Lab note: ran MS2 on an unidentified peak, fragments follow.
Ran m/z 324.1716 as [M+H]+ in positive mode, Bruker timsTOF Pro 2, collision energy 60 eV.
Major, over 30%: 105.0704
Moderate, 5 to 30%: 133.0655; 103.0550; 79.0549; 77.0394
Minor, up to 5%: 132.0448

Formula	C19H21N3O2
Smiles	Cc1cccc(C(=O)Nc2ccccc2CN2CCNC2=O)c1C
